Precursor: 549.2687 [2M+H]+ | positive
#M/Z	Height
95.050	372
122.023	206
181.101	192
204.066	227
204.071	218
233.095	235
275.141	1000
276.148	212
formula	C15H18N2O3
rdbe	8
smiles	Cc1ccc(CN(C(=O)c2ccc(O)nc2)C(C)C)o1
instrument	Bruker timsTOF Pro 2
collision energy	40 eV
ccs	231.5
